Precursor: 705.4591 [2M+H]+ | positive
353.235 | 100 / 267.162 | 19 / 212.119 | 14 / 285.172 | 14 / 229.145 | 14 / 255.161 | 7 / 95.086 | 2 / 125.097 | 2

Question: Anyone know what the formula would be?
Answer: C21H28N4O
Question: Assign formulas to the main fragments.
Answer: 353.235 C21H29N4O+; 285.172 C16H21N4O+; 267.162 C16H19N4+; 255.161 C15H19N4+; 229.145 C13H17N4+; 212.119 C13H14N3+
Question: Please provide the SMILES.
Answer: c1ccc(Cc2nnc3n2CC(NC2CCOC4(CCC4)C2)CC3)cc1
Question: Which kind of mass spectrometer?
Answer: Bruker timsTOF Pro 2
Question: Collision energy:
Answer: 60 eV
Question: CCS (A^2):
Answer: 286.3
